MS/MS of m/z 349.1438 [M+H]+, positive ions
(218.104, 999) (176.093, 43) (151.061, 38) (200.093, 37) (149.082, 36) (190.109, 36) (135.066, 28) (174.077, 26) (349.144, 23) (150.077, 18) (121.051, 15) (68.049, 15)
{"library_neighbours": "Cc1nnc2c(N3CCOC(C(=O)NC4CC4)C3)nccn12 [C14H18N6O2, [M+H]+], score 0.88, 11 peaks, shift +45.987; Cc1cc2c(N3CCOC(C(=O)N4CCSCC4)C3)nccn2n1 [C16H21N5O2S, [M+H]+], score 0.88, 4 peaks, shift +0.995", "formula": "C15H20N6O2S", "fragments": "218.104 C10H12N5O+; 200.093 C10H10N5+; 176.093 C8H10N5+", "rdbe": "9", "smiles": "Cc1nnc2c(N3CCOC(C(=O)N4CCSCC4)C3)nccn12", "instrument": "Orbitrap ID-X", "collision_energy": "NCE 45"}
